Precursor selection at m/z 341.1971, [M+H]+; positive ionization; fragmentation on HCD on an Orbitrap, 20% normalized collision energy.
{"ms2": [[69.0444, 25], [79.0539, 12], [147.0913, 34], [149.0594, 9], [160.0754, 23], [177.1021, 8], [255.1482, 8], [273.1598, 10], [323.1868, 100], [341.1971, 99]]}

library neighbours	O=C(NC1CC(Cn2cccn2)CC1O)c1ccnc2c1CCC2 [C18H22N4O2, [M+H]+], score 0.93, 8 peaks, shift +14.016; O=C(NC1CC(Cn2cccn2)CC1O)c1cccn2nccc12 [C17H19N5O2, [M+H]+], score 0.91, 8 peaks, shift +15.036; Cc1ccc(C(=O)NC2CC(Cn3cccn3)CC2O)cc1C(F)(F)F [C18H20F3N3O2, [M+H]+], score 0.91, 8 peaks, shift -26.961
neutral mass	340.1899
formula	C19H24N4O2
rdbe	10
smiles	O=C(NC1CC(Cn2cccn2)CC1O)c1ccc(C2CCC2)nc1
